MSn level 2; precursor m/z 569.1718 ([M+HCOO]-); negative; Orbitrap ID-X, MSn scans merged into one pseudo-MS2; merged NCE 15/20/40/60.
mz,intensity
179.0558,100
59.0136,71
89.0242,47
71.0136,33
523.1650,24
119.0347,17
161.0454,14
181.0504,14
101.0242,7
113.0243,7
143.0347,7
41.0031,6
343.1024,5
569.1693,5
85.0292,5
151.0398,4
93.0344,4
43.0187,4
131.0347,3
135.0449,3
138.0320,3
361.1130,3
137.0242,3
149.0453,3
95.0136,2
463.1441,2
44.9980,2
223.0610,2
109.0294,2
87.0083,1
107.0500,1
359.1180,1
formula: C21H32O15
name: Melittoside
smiles: C1(CO)OC(OC2OC=CC3(OC4OC(CO)C(O)C(O)C4O)C(O)C=C(CO)C23)C(O)C(O)C1O
reported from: Rehmannia glutinosa, Volkameria inermis, Plantago subulata and 22 more
